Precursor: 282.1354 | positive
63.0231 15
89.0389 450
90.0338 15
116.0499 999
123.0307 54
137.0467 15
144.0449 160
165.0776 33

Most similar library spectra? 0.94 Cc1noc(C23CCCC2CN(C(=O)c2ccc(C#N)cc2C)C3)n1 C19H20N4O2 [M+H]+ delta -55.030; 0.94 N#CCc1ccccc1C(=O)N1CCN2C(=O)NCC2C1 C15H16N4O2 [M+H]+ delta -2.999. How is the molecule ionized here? [M+H]+. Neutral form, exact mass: 281.1277. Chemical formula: C15H15N5O. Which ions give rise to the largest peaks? 144.0449 C9H6NO+, 123.0307 C4H3N4O+, 116.0499 C8H6N+. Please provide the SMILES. O=C(Nc1nnc2n1CCCC2)c1cc2ccccn2c1. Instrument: Bruker timsTOF Pro 2. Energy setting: 60 eV. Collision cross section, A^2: 166.9.
